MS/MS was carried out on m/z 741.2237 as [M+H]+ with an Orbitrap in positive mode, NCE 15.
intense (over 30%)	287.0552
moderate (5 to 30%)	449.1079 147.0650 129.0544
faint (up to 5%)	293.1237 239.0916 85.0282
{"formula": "C33H40O19", "rdbe": "14", "class": "Phenylpropanoids and polyketides > Flavonoids > Flavonoid glycosides", "smiles": "CC1OC(OCC2OC(Oc3c(-c4ccc(O)cc4)oc4cc(O)cc(O)c4c3=O)C(OC3OC(C)C(O)C(O)C3O)C(O)C2O)C(O)C(O)C1O", "name": "Clitorin"}
